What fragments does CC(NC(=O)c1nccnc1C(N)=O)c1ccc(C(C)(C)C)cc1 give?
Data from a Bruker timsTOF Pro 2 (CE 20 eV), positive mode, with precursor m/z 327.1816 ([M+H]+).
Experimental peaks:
150.031  24.9, 161.133  100.0, 167.057  28.9, 327.183  4.3
Collision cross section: 187.5
